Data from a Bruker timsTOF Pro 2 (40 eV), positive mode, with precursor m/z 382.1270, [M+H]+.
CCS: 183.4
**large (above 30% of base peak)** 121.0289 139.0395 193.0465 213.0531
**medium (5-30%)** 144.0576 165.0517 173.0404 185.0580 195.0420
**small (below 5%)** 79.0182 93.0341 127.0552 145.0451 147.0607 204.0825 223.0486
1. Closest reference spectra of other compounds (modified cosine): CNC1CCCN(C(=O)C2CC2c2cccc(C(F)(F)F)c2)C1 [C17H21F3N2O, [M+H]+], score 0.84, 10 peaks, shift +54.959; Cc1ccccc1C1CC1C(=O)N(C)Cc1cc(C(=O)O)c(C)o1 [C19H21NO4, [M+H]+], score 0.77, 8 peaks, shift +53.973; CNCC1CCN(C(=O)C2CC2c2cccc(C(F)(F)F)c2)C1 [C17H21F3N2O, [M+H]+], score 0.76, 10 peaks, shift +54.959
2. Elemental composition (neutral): C19H18F3NO4
3. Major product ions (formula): 213.0531 C11H8F3O+, 195.0420 C11H6F3+, 193.0465 C11H7F2O+, 185.0580 C10H8F3+, 147.0607 C10H8F+, 139.0395 C7H7O3+, 121.0289 C7H5O2+
4. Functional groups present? carboxylic acid; amide; benzene ring; furan; trifluoromethyl
5. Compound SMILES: c1cccc(C2CC2C(=O)N(C)Cc2cc(C(=O)O)c(C)o2)c1C(F)(F)F
